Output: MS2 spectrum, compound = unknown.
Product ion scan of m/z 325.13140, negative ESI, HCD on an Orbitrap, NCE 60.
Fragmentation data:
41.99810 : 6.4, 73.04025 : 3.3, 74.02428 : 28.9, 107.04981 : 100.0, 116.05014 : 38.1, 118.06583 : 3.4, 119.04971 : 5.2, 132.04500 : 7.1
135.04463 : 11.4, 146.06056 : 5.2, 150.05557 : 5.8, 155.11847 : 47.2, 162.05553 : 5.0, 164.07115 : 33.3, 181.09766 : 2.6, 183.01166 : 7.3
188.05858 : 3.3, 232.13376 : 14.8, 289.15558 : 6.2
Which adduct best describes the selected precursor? [M+Cl]-. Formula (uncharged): C16H22N2O3. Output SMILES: Cc1ccc(O)c(C(=O)NCC(=O)NC2CCCCC2)c1.
